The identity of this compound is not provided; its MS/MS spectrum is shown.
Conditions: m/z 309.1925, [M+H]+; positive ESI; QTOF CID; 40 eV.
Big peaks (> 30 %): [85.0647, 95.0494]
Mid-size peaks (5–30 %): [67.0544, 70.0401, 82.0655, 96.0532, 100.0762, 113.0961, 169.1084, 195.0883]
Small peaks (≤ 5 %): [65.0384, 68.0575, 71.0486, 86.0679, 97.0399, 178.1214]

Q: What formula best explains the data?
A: C15H24N4O3
Q: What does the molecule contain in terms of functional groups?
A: amide, alcohol, pyrrolidine
Q: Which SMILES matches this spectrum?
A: C1CC(O)(Cn2ccnn2)CN1C(=O)C1(OCC)CCCC1
